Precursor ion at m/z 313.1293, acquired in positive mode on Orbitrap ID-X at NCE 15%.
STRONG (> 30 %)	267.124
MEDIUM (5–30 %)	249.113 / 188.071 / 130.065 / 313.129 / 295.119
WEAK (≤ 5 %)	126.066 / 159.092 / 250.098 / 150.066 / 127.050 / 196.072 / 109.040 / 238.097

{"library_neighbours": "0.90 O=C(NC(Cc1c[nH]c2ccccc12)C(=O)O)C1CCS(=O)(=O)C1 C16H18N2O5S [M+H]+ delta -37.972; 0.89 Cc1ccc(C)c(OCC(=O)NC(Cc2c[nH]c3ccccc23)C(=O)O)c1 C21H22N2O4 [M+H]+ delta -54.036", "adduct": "[M+H]+", "candidate_formulas": "C16H16N4O3 (-0.7 ppm), C12H20F3N2O2P (+1.8 ppm), C11H17ClN8O (+2.0 ppm); 23 CHNOPSFCl formulas within 5 ppm", "formula": "C16H16N4O3", "precursor_ion": "C16H17N4O3+", "rdbe": "11", "smiles": "Cc1cc(C(=O)NC(Cc2c[nH]c3ccccc23)C(=O)O)n[nH]1"}
